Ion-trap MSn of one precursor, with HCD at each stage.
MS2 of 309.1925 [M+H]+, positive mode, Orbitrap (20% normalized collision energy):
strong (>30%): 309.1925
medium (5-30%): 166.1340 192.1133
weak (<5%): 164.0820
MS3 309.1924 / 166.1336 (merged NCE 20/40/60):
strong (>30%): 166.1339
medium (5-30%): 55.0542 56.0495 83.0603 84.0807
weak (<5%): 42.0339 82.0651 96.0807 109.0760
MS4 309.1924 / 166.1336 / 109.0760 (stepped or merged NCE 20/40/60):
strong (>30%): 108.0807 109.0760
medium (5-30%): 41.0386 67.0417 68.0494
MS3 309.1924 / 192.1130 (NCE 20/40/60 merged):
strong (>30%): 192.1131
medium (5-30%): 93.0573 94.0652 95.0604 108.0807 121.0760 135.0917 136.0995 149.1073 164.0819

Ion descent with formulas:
C15H25N4O3+, minus C6H9NO3 gives C9H16N3+, minus C3H7N gives C6H9N2+
C15H25N4O3+, minus C5H11NO2 gives C10H14N3O+
Formula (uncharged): C15H24N4O3. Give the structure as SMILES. Cn1cncc1C1CCN(C(=O)NCC2COCCO2)CC1.
